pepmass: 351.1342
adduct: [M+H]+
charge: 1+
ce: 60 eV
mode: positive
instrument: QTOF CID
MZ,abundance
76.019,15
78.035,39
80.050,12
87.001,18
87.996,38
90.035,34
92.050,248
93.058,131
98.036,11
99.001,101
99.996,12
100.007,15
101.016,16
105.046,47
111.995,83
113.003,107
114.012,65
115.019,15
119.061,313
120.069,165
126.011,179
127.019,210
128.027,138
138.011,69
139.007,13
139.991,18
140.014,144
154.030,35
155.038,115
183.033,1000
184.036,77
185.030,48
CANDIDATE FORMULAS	C10H22ClF3N6S (+0.6 ppm), C15H19ClN6O2 (+3.2 ppm), C10H24FN2O8P (+4.3 ppm), C10H16F6N6O (-5.9 ppm), C17H28Cl2OS (+8.9 ppm); 88 CHNOPSFCl formulas within 10 ppm
FORMULA	C15H19ClN6O2
FRAGMENTS	183.033 C8H8ClN2O+, 155.038 C7H8ClN2+, 138.011 C7H5ClN+, 126.011 C6H5ClN+, 120.069 C7H8N2+, 119.061 C7H7N2+, 114.012 C5H5ClN+, 111.995 C5H3ClN+
SMILES	CN(C)c1ncc(C(=O)NCC2CCC(c3ncn[nH]3)O2)cc1Cl
